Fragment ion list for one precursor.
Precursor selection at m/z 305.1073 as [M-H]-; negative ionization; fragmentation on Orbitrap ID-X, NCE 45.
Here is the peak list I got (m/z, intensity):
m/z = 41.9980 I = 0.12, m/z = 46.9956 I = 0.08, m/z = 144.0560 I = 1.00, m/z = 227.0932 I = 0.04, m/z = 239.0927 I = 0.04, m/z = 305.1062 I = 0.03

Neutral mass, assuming [M-H]-: 305.1073 + 1.0073 = 306.1146 Da.
Within 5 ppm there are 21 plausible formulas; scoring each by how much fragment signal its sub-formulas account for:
C14H18N4O2S -1.5 ppm, 100%
C12H12F2N8 -2.4 ppm, 78%
C14H15F5N2 -3.1 ppm, 81%
Flag: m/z 41.9980 has no C14H15F5N2-derived formula; C14H18N4O2S gives CNO-.
Since C14H18N4O2S explains more fragment intensity than any rival, it was chosen (-1.5 ppm, RDBE 8).
Fragment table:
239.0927 C13H11N4O-, loss of CH6OS
227.0932 C12H11N4O-, loss of C2H6OS
144.0560 C8H6N3-, loss of C6H11NO2S
46.9956 CH3S-, loss of C13H14N4O2
41.9980 CNO-, loss of C13H17N3OS; cyanate
Record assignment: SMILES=CSCCC(CO)NC(=O)c1cc(-c2ccccn2)n[nH]1; formula=C14H18N4O2S
Mirror-image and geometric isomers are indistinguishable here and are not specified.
